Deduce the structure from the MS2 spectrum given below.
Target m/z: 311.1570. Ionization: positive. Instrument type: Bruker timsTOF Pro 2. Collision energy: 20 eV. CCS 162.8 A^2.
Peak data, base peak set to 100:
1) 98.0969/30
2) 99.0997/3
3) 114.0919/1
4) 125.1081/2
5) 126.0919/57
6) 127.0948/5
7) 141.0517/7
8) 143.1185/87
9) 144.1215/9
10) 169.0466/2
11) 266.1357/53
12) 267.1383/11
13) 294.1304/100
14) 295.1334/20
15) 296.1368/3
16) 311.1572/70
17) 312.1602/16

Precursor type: [M+H]+
What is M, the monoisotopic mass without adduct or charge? 310.1493
Elemental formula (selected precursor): C16H21F2N2O2+
Assign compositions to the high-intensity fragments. 294.1304 C16H18F2NO2+, 266.1357 C15H18F2NO+, 143.1185 C7H15N2O+, 126.0919 C7H12NO+, 98.0969 C6H12N+
Peak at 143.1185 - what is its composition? C7H15N2O+
Losses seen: H3N (ammonia) to 294.1304; CH3NO (formamide (or NH3 + CO)) to 266.1357
State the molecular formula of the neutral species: C16H20F2N2O2
Degree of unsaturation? 7
What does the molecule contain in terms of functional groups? amide, benzene ring, piperidine, aryl fluoride
Propose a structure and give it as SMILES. CC1CCC(C(N)=O)CN1C(=O)CCc1cccc(F)c1F
